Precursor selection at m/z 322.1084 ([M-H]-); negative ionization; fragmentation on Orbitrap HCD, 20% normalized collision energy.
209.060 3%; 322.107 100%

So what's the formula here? C19H17NO4
What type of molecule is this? 2-arylbenzofuran flavonoids
What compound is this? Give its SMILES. O=C(c1c(-c2ccccc2)oc2ccc(O)cc12)N1CCOCC1
